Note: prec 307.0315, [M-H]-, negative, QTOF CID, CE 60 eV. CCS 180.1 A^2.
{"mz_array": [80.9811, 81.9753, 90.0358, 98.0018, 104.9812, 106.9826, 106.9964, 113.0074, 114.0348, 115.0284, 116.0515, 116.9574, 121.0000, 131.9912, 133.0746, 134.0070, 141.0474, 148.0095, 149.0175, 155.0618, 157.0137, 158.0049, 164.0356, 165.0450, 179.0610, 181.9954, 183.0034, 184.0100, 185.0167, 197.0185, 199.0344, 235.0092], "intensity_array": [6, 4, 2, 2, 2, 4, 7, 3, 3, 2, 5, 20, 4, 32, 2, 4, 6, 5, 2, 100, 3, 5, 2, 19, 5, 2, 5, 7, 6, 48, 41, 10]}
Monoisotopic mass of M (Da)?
308.0386
What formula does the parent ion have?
C14H12ClN2O2S-
List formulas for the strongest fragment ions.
235.0092 C11H8ClN2S-; 197.0185 C11H5N2S-; 184.0100 C10H4N2S-; 155.0618 C10H7N2-; 116.9574 C4H2ClS-; 106.9964 C6H3S-; 80.9811 C4HS-
State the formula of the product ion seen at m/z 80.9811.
C4HS-
Which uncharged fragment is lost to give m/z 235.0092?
C3H4O2
Which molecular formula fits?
C14H13ClN2O2S
How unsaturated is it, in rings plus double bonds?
9
Which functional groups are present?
carboxylic acid; thiophene; pyrimidine; aryl chloride
What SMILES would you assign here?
CC(C)c1nc(C=Cc2cc(Cl)cs2)ncc1C(=O)O
